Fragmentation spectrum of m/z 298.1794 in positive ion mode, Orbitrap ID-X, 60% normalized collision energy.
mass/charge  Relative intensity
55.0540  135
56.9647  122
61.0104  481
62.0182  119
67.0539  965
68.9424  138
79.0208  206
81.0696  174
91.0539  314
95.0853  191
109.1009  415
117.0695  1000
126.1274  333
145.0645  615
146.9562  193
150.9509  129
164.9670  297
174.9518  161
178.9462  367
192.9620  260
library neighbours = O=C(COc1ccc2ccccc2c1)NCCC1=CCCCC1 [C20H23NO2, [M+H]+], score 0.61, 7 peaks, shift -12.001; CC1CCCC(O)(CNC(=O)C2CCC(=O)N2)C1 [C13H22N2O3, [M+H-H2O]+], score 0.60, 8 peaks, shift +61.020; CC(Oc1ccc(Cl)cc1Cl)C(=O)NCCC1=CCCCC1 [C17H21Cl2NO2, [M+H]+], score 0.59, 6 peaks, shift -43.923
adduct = [M+H-H2O]+
formula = C19H25NO3
precursor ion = C19H24NO2+
fragments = 145.0645 C10H9O+, 126.1274 C8H16N+, 117.0695 C9H9+, 109.1009 C8H13+, 67.0539 C5H7+
class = Phenylpropanoids and polyketides > Phenylpropanoic acids
groups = carboxylic acid; amide; benzene ring; pyrrolidine
smiles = O=C(O)C(CC(=O)N1CC2CCCCC2C1)Cc1ccccc1
name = Mitiglinide
